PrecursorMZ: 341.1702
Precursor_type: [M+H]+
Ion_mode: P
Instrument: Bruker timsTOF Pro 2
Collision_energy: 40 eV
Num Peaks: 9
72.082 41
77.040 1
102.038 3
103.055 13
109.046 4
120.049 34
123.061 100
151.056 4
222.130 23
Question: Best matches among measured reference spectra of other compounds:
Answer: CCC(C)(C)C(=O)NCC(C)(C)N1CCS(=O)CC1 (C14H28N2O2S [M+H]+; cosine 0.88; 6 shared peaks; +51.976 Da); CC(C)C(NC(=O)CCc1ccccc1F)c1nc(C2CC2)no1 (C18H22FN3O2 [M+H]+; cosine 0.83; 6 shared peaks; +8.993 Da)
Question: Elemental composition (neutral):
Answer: C17H25FN2O2S
Question: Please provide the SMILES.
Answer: CC(C)(CNC(=O)CCc1cccc(F)c1)N1CCS(=O)CC1
